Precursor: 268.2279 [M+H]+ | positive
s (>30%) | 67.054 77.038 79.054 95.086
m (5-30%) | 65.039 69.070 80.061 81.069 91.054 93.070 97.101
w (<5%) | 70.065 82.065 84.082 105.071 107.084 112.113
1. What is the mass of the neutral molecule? 267.2198
2. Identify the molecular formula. C16H29NO2
3. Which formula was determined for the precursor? C16H30NO2+
4. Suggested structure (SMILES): COCCC1(CNC(=O)C2CCCCCC2)CCC1
5. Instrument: Bruker timsTOF Pro 2
6. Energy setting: 60 eV
7. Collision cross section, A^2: 167.2
